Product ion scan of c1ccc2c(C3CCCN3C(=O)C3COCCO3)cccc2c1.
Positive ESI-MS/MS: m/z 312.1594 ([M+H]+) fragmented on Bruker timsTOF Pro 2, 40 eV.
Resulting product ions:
large, above 30% of base peak: 165.071 [C13H9+] 166.079 [C13H10+] 181.102 [C14H13+]. medium, 5-30%: 70.066 [C4H8N+] 87.045 [C4H7O2+] 141.071 [C11H9+] 153.071 [C12H9+] 179.087 [C14H11+].
CCS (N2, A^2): 171.2
